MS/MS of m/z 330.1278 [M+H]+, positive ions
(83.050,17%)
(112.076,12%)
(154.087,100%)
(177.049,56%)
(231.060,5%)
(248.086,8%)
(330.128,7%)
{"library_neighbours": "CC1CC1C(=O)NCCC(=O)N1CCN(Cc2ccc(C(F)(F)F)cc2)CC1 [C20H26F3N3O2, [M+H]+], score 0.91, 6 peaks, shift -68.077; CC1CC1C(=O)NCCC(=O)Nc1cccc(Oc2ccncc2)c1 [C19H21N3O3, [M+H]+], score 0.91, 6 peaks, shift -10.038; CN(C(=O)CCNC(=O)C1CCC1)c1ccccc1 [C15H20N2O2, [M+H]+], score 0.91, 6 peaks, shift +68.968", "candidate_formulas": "C17H19N3O2S (+2.2 ppm), C22H16FNO (-3.2 ppm), C19H20ClNO2 (+6.9 ppm), C10H20FN3O8 (-8.9 ppm); 54 CHNOPSFCl formulas within 10 ppm", "formula": "C17H19N3O2S", "precursor_ion": "C17H20N3O2S+", "fragments": "177.049 C9H9N2S+; 154.087 C8H12NO2+; 83.050 C5H7O+", "smiles": "CC1CC1C(=O)NCCC(=O)Nc1cccc(-c2nccs2)c1", "instrument": "Bruker timsTOF Pro 2", "collision_energy": "20 eV", "ccs": "173.1"}
